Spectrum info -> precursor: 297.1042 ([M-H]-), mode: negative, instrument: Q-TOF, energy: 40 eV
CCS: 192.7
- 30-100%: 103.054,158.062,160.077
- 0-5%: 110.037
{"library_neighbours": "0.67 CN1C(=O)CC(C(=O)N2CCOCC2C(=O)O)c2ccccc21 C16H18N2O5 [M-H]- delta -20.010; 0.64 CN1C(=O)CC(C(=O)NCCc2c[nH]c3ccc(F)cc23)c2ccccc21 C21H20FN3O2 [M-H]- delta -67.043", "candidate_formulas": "C7H13F3N8O2 (+0.4 ppm), C17H15FN2O2 (-0.9 ppm), C15H20FO3P (-6.5 ppm); 38 CHNOPSFCl formulas within 10 ppm", "formula": "C17H15FN2O2", "fragments": "160.077 C10H10NO-; 103.054 C8H7-", "groups": "amide; lactam; benzene ring; aryl fluoride", "smiles": "CN1CC(C(=O)Nc2ccc(F)cc2)c2ccccc2C1=O"}
